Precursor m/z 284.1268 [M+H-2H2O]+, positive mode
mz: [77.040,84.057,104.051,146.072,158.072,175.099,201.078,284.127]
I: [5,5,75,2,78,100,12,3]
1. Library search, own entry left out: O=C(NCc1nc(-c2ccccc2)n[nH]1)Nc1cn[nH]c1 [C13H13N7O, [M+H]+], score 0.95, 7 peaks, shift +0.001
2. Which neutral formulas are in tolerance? C10H24ClF2N5S (-0.8 ppm), C12H22ClN5O3 (-1.5 ppm), C17H21NO5 (-4.1 ppm), C9H22FN3O8 (+4.9 ppm), C13H25N3O2S2 (+5.7 ppm); 37 CHNOPSFCl formulas within 10 ppm
3. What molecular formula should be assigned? C17H21NO5
4. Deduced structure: O=C(O)C1CCN(C(=O)c2ccccc2OCC2CCCO2)C1
5. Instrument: Bruker timsTOF Pro 2
6. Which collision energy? stepped 20/40/60 eV
7. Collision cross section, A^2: 170.5
